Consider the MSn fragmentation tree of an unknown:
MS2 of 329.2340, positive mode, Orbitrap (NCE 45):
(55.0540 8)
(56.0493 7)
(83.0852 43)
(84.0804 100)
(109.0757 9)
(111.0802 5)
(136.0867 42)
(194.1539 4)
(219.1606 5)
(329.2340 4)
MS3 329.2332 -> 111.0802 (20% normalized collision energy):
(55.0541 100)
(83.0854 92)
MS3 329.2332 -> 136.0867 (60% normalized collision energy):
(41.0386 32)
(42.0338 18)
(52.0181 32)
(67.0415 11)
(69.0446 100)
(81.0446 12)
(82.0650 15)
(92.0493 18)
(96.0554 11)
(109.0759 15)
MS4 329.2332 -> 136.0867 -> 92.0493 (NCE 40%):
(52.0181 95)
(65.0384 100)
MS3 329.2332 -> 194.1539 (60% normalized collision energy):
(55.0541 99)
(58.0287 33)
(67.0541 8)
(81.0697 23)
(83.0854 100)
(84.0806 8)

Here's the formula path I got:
C19H29N4O+ -(C12H18N4)-> C7H11O+
C19H29N4O+ -(C12H19NO)-> C7H10N3+ -(CH4N2)-> C6H6N+
C19H29N4O+ -(C7H9N3)-> C12H20NO+
Which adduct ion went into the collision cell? [M+H]+. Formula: C19H28N4O. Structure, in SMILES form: c1cc(N(C2CC2)C2CCN(C(=O)C3CCCCC3)CC2)ncn1.
